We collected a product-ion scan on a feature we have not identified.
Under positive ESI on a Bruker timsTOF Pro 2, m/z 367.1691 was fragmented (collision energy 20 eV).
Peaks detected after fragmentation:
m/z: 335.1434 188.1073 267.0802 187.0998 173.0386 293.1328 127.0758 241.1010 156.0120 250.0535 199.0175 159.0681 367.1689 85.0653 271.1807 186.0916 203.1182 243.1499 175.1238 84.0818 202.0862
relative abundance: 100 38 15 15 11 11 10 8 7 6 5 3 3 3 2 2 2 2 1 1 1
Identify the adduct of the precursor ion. [M+H]+
Write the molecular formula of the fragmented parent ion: C18H27N2O4S+
Major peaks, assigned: 335.1434 C17H23N2O3S+; 293.1328 C15H21N2O2S+; 267.0802 C12H15N2O3S+; 241.1010 C11H17N2O2S+; 188.1073 C12H14NO+; 187.0998 C12H13NO+; 156.0120 C6H6NO2S+; 127.0758 C7H11O2+
Annotation, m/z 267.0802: C12H15N2O3S+
Can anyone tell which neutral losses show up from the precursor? CH4O (methanol) to 335.1434
Provide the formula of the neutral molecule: C18H26N2O4S
Degrees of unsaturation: 7
Report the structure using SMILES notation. C1CC(CC(=O)Nc2ccc(S(=O)(=O)NC3CCCC3)cc2)(OC)C1
Compound: N-[4-(cyclopentylsulfamoyl)phenyl]-2-(1-methoxycyclobutyl)acetamide
